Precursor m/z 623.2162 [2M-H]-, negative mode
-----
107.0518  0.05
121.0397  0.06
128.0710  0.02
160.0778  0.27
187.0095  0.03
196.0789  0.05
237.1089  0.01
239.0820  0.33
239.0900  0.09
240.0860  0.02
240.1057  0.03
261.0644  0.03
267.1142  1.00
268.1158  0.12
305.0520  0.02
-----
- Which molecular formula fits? C17H16N2O4
- What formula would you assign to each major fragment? 267.1142 C16H15N2O2-, 239.0820 C14H11N2O2-, 160.0778 C10H10NO-
- Substructures: carboxylic acid; amide; benzene ring; pyridine
- Structure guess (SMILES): Cc1cccc2c1OCCC2NC(=O)c1cccc(C(=O)O)n1
- Instrument: Bruker timsTOF Pro 2
- CE: 60 eV
- CCS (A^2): 232.2
